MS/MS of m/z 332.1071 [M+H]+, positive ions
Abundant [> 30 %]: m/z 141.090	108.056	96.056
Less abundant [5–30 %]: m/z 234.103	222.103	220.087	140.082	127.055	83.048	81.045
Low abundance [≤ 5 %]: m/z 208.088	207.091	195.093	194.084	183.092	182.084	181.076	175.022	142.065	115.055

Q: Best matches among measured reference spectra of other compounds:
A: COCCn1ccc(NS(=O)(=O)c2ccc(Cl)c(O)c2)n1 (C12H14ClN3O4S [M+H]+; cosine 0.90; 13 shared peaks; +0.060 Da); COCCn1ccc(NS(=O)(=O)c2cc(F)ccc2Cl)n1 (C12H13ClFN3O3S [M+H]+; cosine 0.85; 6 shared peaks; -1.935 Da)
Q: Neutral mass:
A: 331.0991
Q: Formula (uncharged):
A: C16H17N3O3S
Q: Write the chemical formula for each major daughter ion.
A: 127.055 C10H7+; 108.056 C5H6N3+; 96.056 C4H6N3+
Q: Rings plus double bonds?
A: 10
Q: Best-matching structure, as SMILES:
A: COCCn1ccc(NS(=O)(=O)c2cccc3ccccc23)n1
Q: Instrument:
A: Bruker timsTOF Pro 2
Q: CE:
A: 40 eV
Q: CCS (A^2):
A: 172.4
